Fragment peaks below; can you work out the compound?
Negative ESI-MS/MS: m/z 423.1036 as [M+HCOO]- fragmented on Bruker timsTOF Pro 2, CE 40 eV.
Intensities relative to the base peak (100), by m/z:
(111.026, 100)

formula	C18H19FN2O4S
smiles	Cc1cc(C(N)=O)cc(S(=O)(=O)N2CCC(Oc3ccccc3F)C2)c1
name	3-{[3-(2-fluorophenoxy)pyrrolidin-1-yl]sulfonyl}-5-methylbenzamide
